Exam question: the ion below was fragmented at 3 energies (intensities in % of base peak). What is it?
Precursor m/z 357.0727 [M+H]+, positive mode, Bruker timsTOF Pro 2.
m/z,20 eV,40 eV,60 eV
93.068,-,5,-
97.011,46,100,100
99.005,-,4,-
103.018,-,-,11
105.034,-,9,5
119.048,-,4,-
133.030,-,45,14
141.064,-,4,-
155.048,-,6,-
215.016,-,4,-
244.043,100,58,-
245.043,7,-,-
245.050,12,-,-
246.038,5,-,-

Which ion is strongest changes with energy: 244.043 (C13H10NO2S+) at the low end, 97.011 (C5H5S+) at the high end.
FRAGMENTS	244.043 C13H10NO2S+; 133.030 C8H5O2+; 103.018 C7H3O+; 97.011 C5H5S+
FORMULA	C18H16N2O2S2
SMILES	O=C(NCc1cccs1)c1cccc(C(=O)NCc2cccs2)c1
NAME	N1,N3-bis[(thiophen-2-yl)methyl]benzene-1,3-dicarboxamide
